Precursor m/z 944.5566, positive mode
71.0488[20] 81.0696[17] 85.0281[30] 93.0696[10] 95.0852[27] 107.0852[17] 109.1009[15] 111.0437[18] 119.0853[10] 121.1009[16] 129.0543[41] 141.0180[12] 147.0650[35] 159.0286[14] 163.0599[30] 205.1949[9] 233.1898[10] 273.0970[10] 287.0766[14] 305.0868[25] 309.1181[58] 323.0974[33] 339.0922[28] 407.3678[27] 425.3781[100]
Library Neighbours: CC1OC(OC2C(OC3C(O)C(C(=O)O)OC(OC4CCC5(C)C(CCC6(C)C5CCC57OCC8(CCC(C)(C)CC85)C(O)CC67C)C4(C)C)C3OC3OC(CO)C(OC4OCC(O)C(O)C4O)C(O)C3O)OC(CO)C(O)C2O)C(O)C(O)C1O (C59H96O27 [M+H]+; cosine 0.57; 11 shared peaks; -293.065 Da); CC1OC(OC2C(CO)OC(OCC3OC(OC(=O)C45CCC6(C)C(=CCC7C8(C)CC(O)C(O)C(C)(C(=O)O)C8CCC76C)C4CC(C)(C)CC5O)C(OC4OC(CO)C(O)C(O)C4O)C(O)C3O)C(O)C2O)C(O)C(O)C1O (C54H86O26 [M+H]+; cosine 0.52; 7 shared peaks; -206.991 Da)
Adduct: [M+NH4]+
Neutral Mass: 926.5239
Formula: C48H78O17
Fragments: 425.3781 C30H49O+, 323.0974 C12H19O10+, 309.1181 C12H21O9+, 147.0650 C6H11O4+, 129.0543 C6H9O3+
Np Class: Terpenoids / Triterpenoids
Smiles: CC1OC(OC2C(OC3C(OC4CCC5(C)C(CCC6(C)C5CC=C5C7CC(C)(C)CC(O)C7(C)CCC56C)C4(C)C)OC(C(=O)O)C(O)C3O)OC(CO)C(O)C2O)C(O)C(O)C1O
Main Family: Fabaceae
Instrument: Orbitrap ID-X
Collision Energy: stepped or merged NCE 15/20/60
